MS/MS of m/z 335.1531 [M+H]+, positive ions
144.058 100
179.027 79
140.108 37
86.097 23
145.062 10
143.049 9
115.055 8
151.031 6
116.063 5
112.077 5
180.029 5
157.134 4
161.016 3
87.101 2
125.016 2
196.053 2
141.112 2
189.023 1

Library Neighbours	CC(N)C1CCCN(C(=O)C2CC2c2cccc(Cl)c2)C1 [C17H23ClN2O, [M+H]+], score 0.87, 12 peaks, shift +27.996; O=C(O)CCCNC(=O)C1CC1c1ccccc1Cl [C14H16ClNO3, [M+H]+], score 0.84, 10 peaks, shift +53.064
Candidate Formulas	C16H22N4O2S (-1.6 ppm), C18H23ClN2O2 (+3.0 ppm), C12H25ClF2N2O4 (-3.8 ppm), C15H24ClF5 (-8.5 ppm); 54 CHNOPSFCl formulas within 10 ppm
Formula	C18H23ClN2O2
Groups	amide, benzene ring, piperidine, aryl chloride
Smiles	O=C(NCCC(=O)N1CCCCC1)C1CC1c1cccc(Cl)c1
Name	rac-(1R,2R)-2-(3-chlorophenyl)-N-[3-oxo-3-(piperidin-1-yl)propyl]cyclopropane-1-carboxamide
Instrument	Bruker timsTOF Pro 2
Collision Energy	40 eV
Ccs	190.1
